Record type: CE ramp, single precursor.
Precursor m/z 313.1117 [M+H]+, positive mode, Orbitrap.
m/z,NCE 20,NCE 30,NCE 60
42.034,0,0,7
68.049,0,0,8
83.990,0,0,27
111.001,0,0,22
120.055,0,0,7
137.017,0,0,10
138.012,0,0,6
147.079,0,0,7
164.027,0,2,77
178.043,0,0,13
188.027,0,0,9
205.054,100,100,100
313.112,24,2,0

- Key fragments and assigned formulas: 205.054 C9H9N4S+, 111.001 C4H3N2S+
- Assigned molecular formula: C16H16N4OS
- Output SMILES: COc1ccc(Sc2nccnc2-n2nc(C)cc2C)cc1
